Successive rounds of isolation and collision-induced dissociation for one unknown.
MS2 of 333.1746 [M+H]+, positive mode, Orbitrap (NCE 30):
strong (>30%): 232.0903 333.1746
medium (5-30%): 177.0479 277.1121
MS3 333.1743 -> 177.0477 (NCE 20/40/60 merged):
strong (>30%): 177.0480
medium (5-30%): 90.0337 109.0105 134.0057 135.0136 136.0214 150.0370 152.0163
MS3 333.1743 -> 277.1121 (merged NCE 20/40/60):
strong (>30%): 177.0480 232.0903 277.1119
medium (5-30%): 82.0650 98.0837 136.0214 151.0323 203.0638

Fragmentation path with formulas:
C17H25N4OS+ -(C8H16N2O)-> C9H9N2S+
C17H25N4OS+ -(C4H8)-> C13H17N4OS+
Formula	C17H24N4OS
Smiles	CC(C)(C)NC(=O)CN1CCN(c2nsc3ccccc23)CC1
